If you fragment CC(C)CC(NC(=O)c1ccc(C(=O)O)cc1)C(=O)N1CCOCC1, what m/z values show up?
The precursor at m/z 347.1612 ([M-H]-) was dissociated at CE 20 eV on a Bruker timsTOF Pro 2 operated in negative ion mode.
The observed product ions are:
303.1723:999[C17H23N2O3-] 347.1621:967[C18H23N2O5-] 259.1464:90[C15H19N2O2-] 216.1031:63[C13H14NO2-] 234.1143:27[C13H16NO3-]
CCS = 199.9
